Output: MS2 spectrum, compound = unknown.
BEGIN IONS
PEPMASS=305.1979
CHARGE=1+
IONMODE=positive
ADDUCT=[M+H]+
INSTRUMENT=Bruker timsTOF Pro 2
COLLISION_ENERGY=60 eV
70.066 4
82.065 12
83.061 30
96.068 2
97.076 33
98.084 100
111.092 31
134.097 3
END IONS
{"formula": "C16H24N4O2", "rdbe": "7", "groups": "amide; tertiary amine; benzene ring; piperazine", "smiles": "C(C(=O)Nc1cccc(CC)c1)N1CCN(CC(N)=O)CC1"}
